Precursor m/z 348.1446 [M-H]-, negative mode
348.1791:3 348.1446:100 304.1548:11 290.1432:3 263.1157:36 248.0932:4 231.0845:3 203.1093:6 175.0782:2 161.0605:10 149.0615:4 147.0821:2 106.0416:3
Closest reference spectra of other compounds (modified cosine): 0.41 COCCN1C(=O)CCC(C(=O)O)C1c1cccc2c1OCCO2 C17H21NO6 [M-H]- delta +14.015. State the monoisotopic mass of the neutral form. 349.1525. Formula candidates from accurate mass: C18H23NO6 (-1.9 ppm), C14H20ClN9 (-3.3 ppm), C13H24ClF4N3O (-7.2 ppm); 55 CHNOPSFCl formulas within 10 ppm. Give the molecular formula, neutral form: C18H23NO6. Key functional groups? carboxylic acid; lactam; methoxy; benzene ring. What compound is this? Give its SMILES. COCCN1C(=O)CCC(C(=O)O)C1c1cccc2c1OCCCO2. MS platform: Bruker timsTOF Pro 2. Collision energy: 20/40/60 eV combined. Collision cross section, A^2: 191.5.
